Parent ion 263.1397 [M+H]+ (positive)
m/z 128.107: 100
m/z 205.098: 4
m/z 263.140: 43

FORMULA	C14H18N2O3
PRECURSOR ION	C14H19N2O3+
FRAGMENTS	205.098 C11H13N2O2+; 128.107 C7H14NO+
RDBE	7
SMILES	CC1CN(Cc2cc(-c3ccco3)on2)CC(C)O1
INSTRUMENT	Bruker timsTOF Pro 2
COLLISION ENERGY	20 eV
CCS	162.2
